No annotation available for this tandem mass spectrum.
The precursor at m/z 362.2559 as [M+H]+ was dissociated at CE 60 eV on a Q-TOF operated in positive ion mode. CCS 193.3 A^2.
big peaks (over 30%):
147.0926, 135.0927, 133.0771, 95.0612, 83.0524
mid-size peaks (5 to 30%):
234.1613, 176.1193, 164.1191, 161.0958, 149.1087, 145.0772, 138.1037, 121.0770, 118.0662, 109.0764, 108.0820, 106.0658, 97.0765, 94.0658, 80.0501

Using [M+H]+, the arithmetic 362.2559 - 1.0073 gives 361.2486 Da for M.
Elemental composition C19H31N5O2 (+2.3 ppm, RDBE 7), picked from 14 formulas within 10 ppm.
Breaking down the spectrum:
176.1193 C10H14N3+, loss of C9H18N2O2
147.0926 C9H11N2+, loss of C10H21N3O2
135.0927 C8H11N2+, loss of C11H21N3O2
133.0771 C8H9N2+, loss of C11H23N3O2
95.0612 C5H7N2+, loss of C14H25N3O2
Fragment-to-structure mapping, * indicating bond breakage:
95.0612 *C(*)c1cncn1C
The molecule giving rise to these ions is CN(C)C(=O)CCN1CC(CNC(=O)C2(C)CC2)C(c2cncn2C)C1 (C19H31N5O2).
